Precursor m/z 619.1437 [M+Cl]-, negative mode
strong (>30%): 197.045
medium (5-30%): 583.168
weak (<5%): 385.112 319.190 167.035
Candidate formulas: C26H32O15 (+0.3 ppm), C13H30F6N10O5S2 (-0.6 ppm), C31H31ClF6S (+0.7 ppm), C25H35F3O8S2 (+3.0 ppm); 396 CHNOPSFCl formulas within 5 ppm. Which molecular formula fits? C26H32O15. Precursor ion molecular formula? C26H32ClO15-. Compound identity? Seguinoside F. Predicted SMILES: C(=O)(OCC1(O)COC(OC2C(Oc3ccc(O)cc3)OC(CO)C(O)C2O)C1O)c1cc(OC)c(O)c(OC)c1. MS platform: Orbitrap ID-X. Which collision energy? 20% (normalized).
